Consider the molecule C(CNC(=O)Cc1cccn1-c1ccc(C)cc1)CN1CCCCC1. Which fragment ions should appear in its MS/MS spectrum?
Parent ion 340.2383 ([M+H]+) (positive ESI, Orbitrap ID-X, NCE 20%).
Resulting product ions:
dominant [> 30 %]:
340.2382 [C21H30N3O+]
intermediate [5–30 %]:
255.1490 [C16H19N2O+], 198.0910 [C13H12NO+]
minor [≤ 5 %]:
240.1130
